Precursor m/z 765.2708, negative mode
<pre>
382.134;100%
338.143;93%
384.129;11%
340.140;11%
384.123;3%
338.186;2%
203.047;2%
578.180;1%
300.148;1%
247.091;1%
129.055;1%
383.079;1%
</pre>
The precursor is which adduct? [2M-H]-
Molecule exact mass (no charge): 383.1401
Which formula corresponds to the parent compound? C21H22ClN3O2
Any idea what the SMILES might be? C(c1ccc(C(=O)O)c(Cl)c1)N1CCN(Cc2cc3ccccc3[nH]2)CC1
Give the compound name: 2-chloro-4-({4-[(1H-indol-2-yl)methyl]piperazin-1-yl}methyl)benzoic acid
Instrument: Bruker timsTOF Pro 2
Which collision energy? stepped 20/40/60 eV
Collision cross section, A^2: 271.0
